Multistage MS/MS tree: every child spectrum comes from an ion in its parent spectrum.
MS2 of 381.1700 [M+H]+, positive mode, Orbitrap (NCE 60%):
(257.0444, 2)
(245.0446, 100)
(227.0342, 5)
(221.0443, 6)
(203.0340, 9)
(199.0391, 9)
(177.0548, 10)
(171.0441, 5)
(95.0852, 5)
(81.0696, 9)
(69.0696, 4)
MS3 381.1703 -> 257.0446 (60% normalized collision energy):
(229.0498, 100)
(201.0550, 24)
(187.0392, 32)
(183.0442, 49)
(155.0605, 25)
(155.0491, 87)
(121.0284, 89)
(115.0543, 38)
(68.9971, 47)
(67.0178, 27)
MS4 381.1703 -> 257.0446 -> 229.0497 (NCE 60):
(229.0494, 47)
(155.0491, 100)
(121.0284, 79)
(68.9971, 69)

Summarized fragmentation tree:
C23H25O5+ -(C9H16)-> C14H9O5+ -(CO)-> C13H9O4+
Formula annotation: C23H24O5. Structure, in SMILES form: CC(C)=CCCC(C)=CCOc1ccc2oc3cc(O)cc(O)c3c(=O)c2c1. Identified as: 7-[(2E)-3,7-dimethylocta-2,6-dienoxy]-1,3-dihydroxyxanthen-9-one.
